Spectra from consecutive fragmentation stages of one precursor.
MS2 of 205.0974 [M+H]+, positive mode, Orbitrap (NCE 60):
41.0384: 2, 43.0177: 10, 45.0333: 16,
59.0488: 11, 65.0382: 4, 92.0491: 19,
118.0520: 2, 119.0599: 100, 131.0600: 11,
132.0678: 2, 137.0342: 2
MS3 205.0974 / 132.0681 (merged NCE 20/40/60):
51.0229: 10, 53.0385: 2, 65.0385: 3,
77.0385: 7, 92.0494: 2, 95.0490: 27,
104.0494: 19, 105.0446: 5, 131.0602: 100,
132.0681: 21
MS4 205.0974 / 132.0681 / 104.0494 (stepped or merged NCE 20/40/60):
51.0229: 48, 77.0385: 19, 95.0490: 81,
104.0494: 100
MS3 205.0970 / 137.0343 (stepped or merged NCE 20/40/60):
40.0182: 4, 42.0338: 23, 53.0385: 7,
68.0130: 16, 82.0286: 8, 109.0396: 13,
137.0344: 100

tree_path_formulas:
C11H13N2O2+, minus C3H5O2 gives C8H8N2+, minus CH2N gives C7H6N+
{"formula": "C11H12N2O2", "smiles": "c1cccc2c1ncn2CC(C)C(=O)O"}
